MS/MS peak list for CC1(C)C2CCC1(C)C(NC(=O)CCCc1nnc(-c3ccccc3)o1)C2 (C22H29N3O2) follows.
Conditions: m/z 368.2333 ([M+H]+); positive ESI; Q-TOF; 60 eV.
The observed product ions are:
peak_mz    norm. int. ion
215.0821   205        C12H11N2O2+
187.0874   999        C11H11N2O+
161.0710   68         C9H9N2O+
145.0402   62         C8H5N2O+
130.0654   93
119.0606   127        C7H7N2+
105.0339   361
104.0498   111
95.0863    361        C7H11+
81.0706    846        C6H9+
79.0547    202        C6H7+
77.0391    146        C6H5+
Ion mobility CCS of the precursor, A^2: 200.8
